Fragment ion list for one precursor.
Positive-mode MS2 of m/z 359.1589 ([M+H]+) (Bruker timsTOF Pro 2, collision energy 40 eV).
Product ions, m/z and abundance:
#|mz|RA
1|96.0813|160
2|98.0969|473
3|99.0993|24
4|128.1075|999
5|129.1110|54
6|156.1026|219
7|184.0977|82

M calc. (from [M+H]+): 359.1589 - 1.0073 = 358.1516 Da
Formula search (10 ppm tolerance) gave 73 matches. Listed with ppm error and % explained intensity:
C14H22F4N2O4 +0.1 ppm, 96%
C17H21F3N2O3 +3.3 ppm, 96%
C19H22N2O5 -3.5 ppm, 96%
C15H18N8O3 +4.0 ppm, 96%
C17H21F3N2O3 and C19H22N2O5 tie on the fragments. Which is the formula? C17H21F3N2O3 (+3.3 ppm, RDBE 7).
Fragment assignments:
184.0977 C9H14NO3+, loss of C8H8F3N
156.1026 C8H14NO2+, loss of C9H8F3NO
128.1075 C7H14NO+, loss of C10H8F3NO2
98.0969 C6H12N+, loss of C11H10F3NO3
96.0813 C6H10N+, loss of C11H12F3NO3
Candidate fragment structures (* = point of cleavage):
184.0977 *C(=O)CN1CCCCC(OC)C1=O
156.1026 *CN1CCCCC(OC)C1=O
Note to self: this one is COC1CCCCN(CC(=O)NCCc2ccc(F)c(F)c2F)C1=O, C17H21F3N2O3.
